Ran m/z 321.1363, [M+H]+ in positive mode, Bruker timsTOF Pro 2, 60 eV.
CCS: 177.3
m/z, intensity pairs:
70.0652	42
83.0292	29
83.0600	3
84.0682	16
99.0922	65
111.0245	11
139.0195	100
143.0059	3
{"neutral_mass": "320.1285", "precursor_ion": "C15H18FN4O3+", "fragments": "139.0195 C7H4FO2+, 99.0922 C5H11N2+, 84.0682 C4H8N2+, 83.0292 C5H4F+, 70.0652 C4H8N+", "formula": "C15H17FN4O3", "rdbe": "9", "groups": "amide; phenol; tertiary amine; benzene ring; piperazine; aryl fluoride", "name": "3-fluoro-2-{4-[(3-methyl-1,2,4-oxadiazol-5-yl)methyl]piperazine-1-carbonyl}phenol", "smiles": "Cc1noc(CN2CCN(C(=O)c3c(O)cccc3F)CC2)n1"}
